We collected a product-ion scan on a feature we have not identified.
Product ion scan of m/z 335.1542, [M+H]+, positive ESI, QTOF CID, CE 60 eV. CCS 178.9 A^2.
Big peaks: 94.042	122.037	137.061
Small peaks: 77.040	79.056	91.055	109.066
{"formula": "C16H22N4O2S", "smiles": "COc1ccc(CNC2CCN(c3nnc(C)s3)CC2)cc1O"}
